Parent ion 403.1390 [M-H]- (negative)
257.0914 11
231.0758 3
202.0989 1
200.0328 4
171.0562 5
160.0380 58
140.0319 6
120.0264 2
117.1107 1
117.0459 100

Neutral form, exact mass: 404.1460
Candidate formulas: C20H19F3N4O2 (+0.7 ppm), C13H24F3N4O5P (+6.5 ppm), C16H24N2O10 (+7.9 ppm), C17H29ClF3O3P (-8.0 ppm), C13H29ClN4O6S (-8.3 ppm); 153 CHNOPSFCl formulas within 10 ppm
Formula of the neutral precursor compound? C20H19F3N4O2
Give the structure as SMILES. C(=O)(Nc1ccccc1C#N)C(C)N(C)CC(=O)Nc1ccccc1C(F)(F)F
Which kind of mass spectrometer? Bruker timsTOF Pro 2
CE: 40 eV
CCS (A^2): 191.8
